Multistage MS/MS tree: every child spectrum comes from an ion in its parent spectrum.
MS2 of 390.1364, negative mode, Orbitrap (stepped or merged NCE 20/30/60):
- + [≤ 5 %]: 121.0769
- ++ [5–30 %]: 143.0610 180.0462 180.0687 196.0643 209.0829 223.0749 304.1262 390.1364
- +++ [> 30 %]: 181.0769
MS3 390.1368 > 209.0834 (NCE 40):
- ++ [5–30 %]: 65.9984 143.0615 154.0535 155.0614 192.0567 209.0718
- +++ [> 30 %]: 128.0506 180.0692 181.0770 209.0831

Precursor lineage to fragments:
C21H17FN5O2- -(C9H8FNO2)-> C12H9N4-
Q: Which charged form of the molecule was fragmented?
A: [M-H]-
Q: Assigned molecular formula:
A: C21H18FN5O2
Q: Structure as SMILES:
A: Cc1c(C(=O)NC(CO)c2ccc(F)cc2)nnn1-c1cccc2cnccc12
